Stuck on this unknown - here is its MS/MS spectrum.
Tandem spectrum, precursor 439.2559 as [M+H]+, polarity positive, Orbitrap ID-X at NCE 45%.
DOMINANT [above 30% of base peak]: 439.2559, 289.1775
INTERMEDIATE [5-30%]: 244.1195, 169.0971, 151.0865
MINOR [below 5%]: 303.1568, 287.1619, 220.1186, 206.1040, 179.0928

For [M+H]+ the neutral molecule weighs 439.2559 - 1.0073 = 438.2486.
formula_candidates=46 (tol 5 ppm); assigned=C22H30N8O2; error=-1.3 ppm; rdbe=12
Main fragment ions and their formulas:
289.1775 C14H21N6O+, loss of C8H10N2O
244.1195 C12H14N5O+, loss of C10H17N3O
151.0865 C8H11N2O+, loss of C14H20N6O
The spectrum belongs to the C22H30N8O2 compound COCCn1cnc2c(N3CC4CN(C(=O)c5cc(C(C)(C)C)[nH]n5)CC4C3)ncnc21.
